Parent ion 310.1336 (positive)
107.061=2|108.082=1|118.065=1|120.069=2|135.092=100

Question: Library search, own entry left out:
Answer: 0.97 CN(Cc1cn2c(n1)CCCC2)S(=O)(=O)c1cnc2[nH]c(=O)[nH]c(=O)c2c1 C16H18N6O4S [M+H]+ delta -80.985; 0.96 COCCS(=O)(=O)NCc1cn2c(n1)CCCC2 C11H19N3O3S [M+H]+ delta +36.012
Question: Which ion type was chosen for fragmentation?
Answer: [M+H]+
Question: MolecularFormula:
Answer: C13H19N5O2S
Question: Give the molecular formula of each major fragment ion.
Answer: 135.092 C8H11N2+
Question: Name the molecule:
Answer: N-({5H,6H,7H,8H-imidazo[1,2-a]pyridin-2-yl}methyl)-1,2-dimethyl-1H-imidazole-4-sulfonamide
Question: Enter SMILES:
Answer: Cc1nc(S(=O)(=O)NCc2cn3c(n2)CCCC3)cn1C
Question: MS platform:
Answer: Bruker timsTOF Pro 2
Question: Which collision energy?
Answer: 40 eV
Question: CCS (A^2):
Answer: 170.5
